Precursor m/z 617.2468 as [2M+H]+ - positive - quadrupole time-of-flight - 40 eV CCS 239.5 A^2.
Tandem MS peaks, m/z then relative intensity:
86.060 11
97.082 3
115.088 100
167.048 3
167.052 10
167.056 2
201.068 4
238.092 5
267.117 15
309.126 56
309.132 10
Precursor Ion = C30H41N4O6S2+
Formula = C15H20N2O3S
Smiles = COc1ccc(SC(C)C(=O)N2CCNC(=O)CC2)cc1
